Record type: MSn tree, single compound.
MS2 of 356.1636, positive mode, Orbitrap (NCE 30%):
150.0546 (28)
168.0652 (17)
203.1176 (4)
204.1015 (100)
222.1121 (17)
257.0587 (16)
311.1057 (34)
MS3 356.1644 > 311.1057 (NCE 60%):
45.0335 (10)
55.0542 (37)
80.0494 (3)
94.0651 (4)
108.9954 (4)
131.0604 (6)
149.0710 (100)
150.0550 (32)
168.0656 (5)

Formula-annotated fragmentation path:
C16H26N3O4S+ -(C2H7N)-> C14H19N2O4S+
adduct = [M+H]+
formula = C16H25N3O4S
smiles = Cc1cc(C)n(CC2CC2)c(=O)c1C(=O)NCCS(=O)(=O)N(C)C
